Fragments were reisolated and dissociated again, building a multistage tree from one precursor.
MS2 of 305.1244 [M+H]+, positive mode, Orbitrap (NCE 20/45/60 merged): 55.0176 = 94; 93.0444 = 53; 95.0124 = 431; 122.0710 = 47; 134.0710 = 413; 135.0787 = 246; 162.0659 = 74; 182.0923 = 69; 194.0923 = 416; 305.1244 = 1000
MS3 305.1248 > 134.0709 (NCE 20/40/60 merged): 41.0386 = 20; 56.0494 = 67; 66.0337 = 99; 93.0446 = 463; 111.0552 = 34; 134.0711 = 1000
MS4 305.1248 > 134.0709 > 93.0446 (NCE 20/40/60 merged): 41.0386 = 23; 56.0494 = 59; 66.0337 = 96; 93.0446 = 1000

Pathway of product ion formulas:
C14H17N4O4+ -(C7H9NO4)-> C7H8N3+ -(C2H3N)-> C5H5N2+
Molecular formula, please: C14H16N4O4. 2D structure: COC(=O)C1CCc2nnc(CNC(=O)c3ccco3)n2C1.
